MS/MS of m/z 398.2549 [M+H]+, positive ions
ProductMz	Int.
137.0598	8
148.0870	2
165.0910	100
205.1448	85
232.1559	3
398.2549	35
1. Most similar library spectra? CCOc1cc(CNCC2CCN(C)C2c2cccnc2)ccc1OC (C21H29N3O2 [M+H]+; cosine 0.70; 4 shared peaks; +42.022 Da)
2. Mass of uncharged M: 397.2478
3. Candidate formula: C22H31N5O2
4. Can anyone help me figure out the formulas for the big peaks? 205.1448 C11H17N4+; 165.0910 C10H13O2+; 137.0598 C8H9O2+
5. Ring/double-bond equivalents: 10
6. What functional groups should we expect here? methoxy; tertiary amine; benzene ring; piperazine; pyrimidine
7. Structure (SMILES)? C1CN(c2ncc3c(n2)CCN(Cc2ccc(OCC)c(OC)c2)C3)CCN1C
8. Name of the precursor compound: 1-{6-[(4-ETHOXY-3-METHOXYPHENYL)METHYL]-5H,6H,7H,8H-PYRIDO[4,3-D]PYRIMIDIN-2-YL}-4-METHYLPIPERAZINE
9. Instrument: Orbitrap ID-X
10. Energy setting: 20% (normalized)
